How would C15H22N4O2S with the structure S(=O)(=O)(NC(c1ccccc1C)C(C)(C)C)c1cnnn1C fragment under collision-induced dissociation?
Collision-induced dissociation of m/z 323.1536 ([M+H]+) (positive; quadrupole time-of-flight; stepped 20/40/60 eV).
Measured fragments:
83.0485 2
84.0562 3 C3H6N3+
105.0704 15 C8H9+
119.0860 5
163.0290 100
323.1542 14 C15H23N4O2S+
Collision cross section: 172.1
